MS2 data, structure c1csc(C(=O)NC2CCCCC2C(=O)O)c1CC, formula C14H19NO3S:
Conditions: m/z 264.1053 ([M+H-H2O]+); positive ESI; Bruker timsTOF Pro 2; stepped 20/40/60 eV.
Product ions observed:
[139.0220, 100] | [109.0654, 46] | [81.0702, 32] | [264.1075, 25] | [79.0544, 15] | [111.0270, 14] | [77.0391, 9]
Collision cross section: 157.7
